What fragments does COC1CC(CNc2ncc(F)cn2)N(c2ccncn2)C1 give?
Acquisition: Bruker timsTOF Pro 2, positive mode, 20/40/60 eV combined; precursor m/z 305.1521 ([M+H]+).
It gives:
strong (>30%): 305.1529 [C14H18FN6O+] 192.1135 [C10H14N3O+] 120.0561 [C6H6N3+]
medium (5-30%): 160.0876 178.0780 [C9H9FN3+] 152.0625 [C7H7FN3+] 108.0562 [C5H6N3+] 126.0468 [C5H5FN3+] 152.0821 [C7H10N3O+] 137.0579
weak (<5%): 82.0653 [C5H8N+] 97.0199 [C4H2FN2+] 132.0580 133.0733 80.0371 [C4H4N2+] 134.0722
Ion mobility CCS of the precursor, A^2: 169.1
